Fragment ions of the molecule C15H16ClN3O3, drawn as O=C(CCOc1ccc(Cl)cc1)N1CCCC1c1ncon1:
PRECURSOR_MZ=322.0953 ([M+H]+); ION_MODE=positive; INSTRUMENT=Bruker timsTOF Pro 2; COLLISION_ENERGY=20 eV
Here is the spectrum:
Ion m/z  I [%]
140.083  100
322.096  51
70.065  43
194.093  22
183.021  9
252.079  7
141.011  3
Ion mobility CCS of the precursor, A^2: 174.2
